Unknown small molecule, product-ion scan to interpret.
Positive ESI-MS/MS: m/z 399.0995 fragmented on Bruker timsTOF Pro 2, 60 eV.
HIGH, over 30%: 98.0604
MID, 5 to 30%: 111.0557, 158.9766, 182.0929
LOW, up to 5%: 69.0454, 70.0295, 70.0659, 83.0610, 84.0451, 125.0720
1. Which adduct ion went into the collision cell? [M+H]+
2. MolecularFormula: C17H20Cl2N4O3
3. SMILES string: o1c(C)nnc1C1CN(CC(=O)N(C)Cc2cc(Cl)cc(Cl)c2)CCO1
